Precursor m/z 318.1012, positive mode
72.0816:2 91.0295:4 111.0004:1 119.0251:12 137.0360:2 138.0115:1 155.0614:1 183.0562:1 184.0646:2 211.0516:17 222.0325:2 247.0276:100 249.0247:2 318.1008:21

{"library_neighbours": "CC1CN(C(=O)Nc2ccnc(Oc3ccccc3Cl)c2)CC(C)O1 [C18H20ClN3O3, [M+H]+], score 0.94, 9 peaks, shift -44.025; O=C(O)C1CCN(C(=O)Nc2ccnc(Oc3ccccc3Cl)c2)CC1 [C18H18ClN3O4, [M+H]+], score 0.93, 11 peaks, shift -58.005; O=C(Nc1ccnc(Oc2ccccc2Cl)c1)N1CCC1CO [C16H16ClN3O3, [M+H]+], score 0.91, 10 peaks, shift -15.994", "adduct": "[M+H]+", "candidate_formulas": "C16H16ClN3O2 (+2.6 ppm), C11H21F2NO3S2 (+2.6 ppm), C9H18F2N3O5P (-4.1 ppm); 54 CHNOPSFCl formulas within 10 ppm", "formula": "C16H16ClN3O2", "smiles": "O=C(Nc1ccnc(Oc2ccccc2Cl)c1)N1CCCC1", "instrument": "Bruker timsTOF Pro 2", "collision_energy": "20/40/60 eV combined", "ccs": "175.0"}
